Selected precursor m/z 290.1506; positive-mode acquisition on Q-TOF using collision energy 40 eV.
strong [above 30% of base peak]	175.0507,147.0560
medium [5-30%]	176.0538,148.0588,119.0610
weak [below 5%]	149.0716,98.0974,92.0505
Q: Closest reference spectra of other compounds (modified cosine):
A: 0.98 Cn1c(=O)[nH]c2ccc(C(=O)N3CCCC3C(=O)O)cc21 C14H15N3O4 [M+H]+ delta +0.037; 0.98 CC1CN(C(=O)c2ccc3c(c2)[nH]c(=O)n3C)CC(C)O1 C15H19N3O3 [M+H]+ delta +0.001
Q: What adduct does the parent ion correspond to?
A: [M+H]+
Q: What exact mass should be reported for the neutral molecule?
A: 289.1426
Q: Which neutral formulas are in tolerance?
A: C8H19N9OS (0.0 ppm), C12H20FN3O4 (-1.6 ppm), C15H19N3O3 (+2.4 ppm); 19 CHNOPSFCl formulas within 10 ppm
Q: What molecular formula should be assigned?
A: C15H19N3O3
Q: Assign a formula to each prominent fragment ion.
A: 175.0507 C9H7N2O2+; 147.0560 C8H7N2O+; 119.0610 C7H7N2+
Q: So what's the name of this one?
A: N-{[1-(hydroxymethyl)cyclopropyl]methyl}-N,3-dimethyl-2-oxo-2,3-dihydro-1H-1,3-benzodiazole-5-carboxamide
Q: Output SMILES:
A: N(C)(CC1(CO)CC1)C(=O)c1ccc2[nH]c(=O)n(C)c2c1
